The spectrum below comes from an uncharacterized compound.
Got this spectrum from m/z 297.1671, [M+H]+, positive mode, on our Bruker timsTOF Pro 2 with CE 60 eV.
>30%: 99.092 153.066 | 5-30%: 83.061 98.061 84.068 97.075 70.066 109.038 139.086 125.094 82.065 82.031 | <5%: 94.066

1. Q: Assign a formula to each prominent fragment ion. 153.066 C7H9N2O2+, 109.038 C5H5N2O+, 99.092 C5H11N2+, 98.061 C5H8NO+, 97.075 C5H9N2+, 84.068 C4H8N2+, 83.061 C4H7N2+, 70.066 C4H8N+
2. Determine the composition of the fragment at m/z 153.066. C7H9N2O2+
3. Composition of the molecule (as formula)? C12H20N6O3
4. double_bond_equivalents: 6
5. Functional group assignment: amide, tertiary amine, urea, piperazine
6. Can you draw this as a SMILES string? CNC(=O)NCC(=O)N1CCN(Cc2noc(C)n2)CC1
